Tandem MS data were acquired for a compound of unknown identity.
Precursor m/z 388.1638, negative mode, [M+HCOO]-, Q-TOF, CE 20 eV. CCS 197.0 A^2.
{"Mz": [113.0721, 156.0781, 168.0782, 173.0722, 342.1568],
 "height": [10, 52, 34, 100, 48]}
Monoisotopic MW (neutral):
343.1644
Ion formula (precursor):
C18H22N5O5-
Peak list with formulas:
342.1568 C17H20N5O3-, 173.0722 C10H9N2O-, 168.0782 C7H10N3O2-, 156.0781 C6H10N3O2-, 113.0721 C5H9N2O-
Q: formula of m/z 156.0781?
C6H10N3O2-
Which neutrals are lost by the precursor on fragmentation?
CH2O2 (formic acid from the adduct) to 342.1568
State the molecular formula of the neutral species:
C17H21N5O3
Total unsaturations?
10
Does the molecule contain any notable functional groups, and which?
lactam, urea, benzene ring
Structure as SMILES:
CC(CNC(=O)N1CCNC(=O)CC1)c1nc(-c2ccccc2)no1
Compound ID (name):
5-oxo-N-[2-(3-phenyl-1,2,4-oxadiazol-5-yl)propyl]-1,4-diazepane-1-carboxamide
